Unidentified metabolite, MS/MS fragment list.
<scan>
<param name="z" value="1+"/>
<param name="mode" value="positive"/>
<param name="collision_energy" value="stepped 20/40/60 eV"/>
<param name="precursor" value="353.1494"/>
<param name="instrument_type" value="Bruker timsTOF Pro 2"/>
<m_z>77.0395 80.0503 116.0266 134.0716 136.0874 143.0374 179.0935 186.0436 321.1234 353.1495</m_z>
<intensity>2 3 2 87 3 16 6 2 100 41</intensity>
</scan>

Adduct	[M+H]+
Neutral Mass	352.1415
Precursor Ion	C15H22ClN6O2+
Fragments	321.1234 C14H18ClN6O+; 179.0935 C8H11N4O+; 143.0374 C6H8ClN2+; 134.0716 C7H8N3+; 80.0503 C5H6N+
Neutral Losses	CH4O (methanol) to 321.1234
Formula	C15H21ClN6O2
Rdbe	8
Groups	amide, methoxy, pyrazole, aryl chloride
Smiles	COCc1nc2n(n1)CC(NC(=O)Cn1nc(C)c(Cl)c1C)CC2
